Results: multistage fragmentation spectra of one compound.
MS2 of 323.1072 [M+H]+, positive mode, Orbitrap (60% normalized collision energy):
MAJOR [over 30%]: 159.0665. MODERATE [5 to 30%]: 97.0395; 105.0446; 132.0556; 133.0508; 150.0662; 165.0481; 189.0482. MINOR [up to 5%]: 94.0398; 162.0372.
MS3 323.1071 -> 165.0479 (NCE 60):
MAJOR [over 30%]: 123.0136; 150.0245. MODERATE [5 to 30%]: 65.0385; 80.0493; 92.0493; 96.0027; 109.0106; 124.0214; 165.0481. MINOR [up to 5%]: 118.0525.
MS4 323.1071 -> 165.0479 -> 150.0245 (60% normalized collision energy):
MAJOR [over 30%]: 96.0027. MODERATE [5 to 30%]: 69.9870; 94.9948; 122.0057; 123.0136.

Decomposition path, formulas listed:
C16H15N6S+ -(C8H6N4)-> C8H9N2S+ -(CH3)-> C7H6N2S+
Molecular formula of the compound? C16H14N6S
Translate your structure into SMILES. CN(c1nc2ccccc2s1)C1CN(c2nccnc2C#N)C1
